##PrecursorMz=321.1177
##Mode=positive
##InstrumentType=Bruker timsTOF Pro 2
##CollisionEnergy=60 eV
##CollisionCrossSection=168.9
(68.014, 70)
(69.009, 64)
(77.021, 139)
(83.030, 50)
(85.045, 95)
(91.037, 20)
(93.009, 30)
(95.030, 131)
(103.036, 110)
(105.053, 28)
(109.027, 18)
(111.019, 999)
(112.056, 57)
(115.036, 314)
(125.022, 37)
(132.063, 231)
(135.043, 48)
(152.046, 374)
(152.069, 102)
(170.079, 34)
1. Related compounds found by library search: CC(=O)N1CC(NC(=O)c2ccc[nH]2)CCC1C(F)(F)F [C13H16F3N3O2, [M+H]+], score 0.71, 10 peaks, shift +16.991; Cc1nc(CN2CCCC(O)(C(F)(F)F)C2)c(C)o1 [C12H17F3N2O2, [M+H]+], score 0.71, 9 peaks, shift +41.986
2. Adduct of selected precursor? [M+H]+
3. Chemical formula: C12H15F3N4O3
4. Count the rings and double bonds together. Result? 6
5. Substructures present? alcohol; methoxy; urea; piperidine; pyrimidine; trifluoromethyl
6. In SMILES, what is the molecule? COc1cc(NC(=O)N2CCC(O)(C(F)(F)F)CC2)ncn1
7. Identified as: 4-hydroxy-N-(6-methoxypyrimidin-4-yl)-4-(trifluoromethyl)piperidine-1-carboxamide
